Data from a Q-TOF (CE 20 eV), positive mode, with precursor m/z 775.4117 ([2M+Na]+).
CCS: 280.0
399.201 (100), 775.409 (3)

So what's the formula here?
C19H28N4O4
